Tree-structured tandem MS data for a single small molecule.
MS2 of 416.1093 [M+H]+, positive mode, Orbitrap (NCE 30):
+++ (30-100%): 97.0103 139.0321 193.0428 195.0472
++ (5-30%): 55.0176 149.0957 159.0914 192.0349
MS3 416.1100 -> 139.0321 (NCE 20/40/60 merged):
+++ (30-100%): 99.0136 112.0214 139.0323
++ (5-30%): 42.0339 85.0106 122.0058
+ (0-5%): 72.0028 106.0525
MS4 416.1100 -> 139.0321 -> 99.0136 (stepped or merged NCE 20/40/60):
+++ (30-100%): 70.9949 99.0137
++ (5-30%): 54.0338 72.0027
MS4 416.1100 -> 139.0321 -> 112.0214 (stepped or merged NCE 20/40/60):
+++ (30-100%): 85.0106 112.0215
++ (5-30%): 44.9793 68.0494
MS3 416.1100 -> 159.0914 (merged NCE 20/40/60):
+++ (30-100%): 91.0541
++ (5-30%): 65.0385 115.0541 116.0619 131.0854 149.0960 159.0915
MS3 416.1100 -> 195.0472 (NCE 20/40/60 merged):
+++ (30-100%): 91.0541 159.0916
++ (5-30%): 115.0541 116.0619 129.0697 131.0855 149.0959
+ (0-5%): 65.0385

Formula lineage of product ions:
C20H22N3O3S2+ -(C14H15NO3S)-> C6H7N2S+ -(C2H2N)-> C4H5NS+
C20H22N3O3S2+ -(C14H15NO3S)-> C6H7N2S+ -(CHN)-> C5H6NS+
C20H22N3O3S2+ -(C10H11N3OS)-> C10H11O2S+
- Candidate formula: C20H21N3O3S2
- Propose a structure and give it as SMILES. O=S(=O)(c1ccc2c(c1)CCCC2)N1CC(c2nc(Cc3cccs3)no2)C1
